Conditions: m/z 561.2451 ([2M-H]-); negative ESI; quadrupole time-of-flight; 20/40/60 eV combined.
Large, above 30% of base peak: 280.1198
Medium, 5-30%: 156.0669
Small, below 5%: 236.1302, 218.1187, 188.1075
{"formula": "C14H19NO5", "fragments": "280.1198 C14H18NO5-, 236.1302 C13H18NO3-, 156.0669 C7H10NO3-", "smiles": "O=C(O)C1CC2OCCC2N1C(=O)C1CC2CCC1O2"}
